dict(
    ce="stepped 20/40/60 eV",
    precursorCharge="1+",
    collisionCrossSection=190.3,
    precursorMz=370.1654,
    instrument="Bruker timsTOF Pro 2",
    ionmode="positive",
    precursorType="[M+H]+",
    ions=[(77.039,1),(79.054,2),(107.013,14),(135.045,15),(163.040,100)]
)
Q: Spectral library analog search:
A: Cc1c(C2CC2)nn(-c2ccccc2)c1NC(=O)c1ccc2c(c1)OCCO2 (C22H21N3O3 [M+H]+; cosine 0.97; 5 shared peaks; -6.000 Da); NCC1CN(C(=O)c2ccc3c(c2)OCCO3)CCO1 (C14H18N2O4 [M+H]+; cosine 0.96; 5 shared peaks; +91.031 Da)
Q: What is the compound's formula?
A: C21H23NO5
Q: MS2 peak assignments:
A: 163.040 C9H7O3+; 135.045 C8H7O2+; 107.013 C6H3O2+
Q: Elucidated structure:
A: CC(CCc1ccccc1)NC(=O)COC(=O)c1ccc2c(c1)OCCO2
Q: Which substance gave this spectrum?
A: [(4-phenylbutan-2-yl)carbamoyl]methyl 2,3-dihydro-1,4-benzodioxine-6-carboxylate
